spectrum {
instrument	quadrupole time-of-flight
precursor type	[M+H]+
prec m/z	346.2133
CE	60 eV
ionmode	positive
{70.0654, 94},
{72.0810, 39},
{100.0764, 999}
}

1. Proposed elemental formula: C19H27N3O3
2. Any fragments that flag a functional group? 100.0764 = methylene-morpholinium
3. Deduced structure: C1CC2(CCN1C(=O)CN1CCOCC1)CC(N)c1ccccc1O2
